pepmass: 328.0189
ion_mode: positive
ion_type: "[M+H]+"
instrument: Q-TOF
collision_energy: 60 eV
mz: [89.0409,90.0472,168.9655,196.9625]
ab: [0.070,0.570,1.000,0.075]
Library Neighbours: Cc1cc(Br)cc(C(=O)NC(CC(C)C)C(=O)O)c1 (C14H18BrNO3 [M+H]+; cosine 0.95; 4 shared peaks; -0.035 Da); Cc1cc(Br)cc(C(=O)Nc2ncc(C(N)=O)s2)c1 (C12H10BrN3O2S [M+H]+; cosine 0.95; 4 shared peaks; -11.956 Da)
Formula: C13H14BrNO4
Smiles: Cc1c(Br)cccc1C(=O)N1CCOC(C(=O)O)C1
